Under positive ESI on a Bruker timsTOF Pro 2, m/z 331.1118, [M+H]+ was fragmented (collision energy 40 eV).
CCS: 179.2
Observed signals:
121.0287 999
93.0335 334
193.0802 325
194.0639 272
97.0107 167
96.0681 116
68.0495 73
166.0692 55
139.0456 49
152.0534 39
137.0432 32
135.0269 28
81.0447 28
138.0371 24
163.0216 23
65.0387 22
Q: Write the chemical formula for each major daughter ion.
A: 194.0639 C10H12NOS+; 193.0802 C10H13N2S+; 121.0287 C7H5O2+; 97.0107 C5H5S+; 93.0335 C6H5O+
Q: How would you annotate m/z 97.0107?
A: C5H5S+
Q: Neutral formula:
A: C17H18N2O3S
Q: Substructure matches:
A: amide; lactam; phenol; benzene ring; thiophene
Q: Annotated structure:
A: CN1C(=O)CCC(NC(=O)c2cccc(O)c2)C1c1cccs1
Q: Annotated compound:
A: 3-hydroxy-N-[1-methyl-6-oxo-2-(thiophen-2-yl)piperidin-3-yl]benzamide
